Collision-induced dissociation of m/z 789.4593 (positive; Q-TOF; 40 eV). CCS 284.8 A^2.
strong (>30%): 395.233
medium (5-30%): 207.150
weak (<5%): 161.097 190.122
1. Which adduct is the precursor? [2M+H]+
2. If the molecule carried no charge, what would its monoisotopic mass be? 394.2256
3. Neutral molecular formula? C24H30N2O3
4. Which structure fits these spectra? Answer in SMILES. CC(C)N(C)C(=O)c1ccc(CNC(=O)C2(c3ccccc3)CCOCC2)cc1
